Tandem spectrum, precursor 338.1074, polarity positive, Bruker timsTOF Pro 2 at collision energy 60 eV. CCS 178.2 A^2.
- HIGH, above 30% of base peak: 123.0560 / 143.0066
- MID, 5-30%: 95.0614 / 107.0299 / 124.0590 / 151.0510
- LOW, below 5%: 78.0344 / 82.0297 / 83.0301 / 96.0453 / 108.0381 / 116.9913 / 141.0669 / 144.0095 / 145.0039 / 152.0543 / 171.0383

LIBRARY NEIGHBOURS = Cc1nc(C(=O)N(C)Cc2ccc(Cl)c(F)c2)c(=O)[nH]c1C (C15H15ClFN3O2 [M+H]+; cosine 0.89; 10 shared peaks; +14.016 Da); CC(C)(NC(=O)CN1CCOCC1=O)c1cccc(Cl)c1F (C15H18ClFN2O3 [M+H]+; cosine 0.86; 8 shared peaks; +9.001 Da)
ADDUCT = [M+H]+
FORMULA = C16H17ClFN3O2
FRAGMENTS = 151.0510 C7H7N2O2+
NAME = N-[2-(3-chloro-2-fluorophenyl)propan-2-yl]-5,6-dimethyl-3-oxo-3,4-dihydropyrazine-2-carboxamide
SMILES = c1(C)[nH]c(=O)c(C(=O)NC(C)(C)c2cccc(Cl)c2F)nc1C
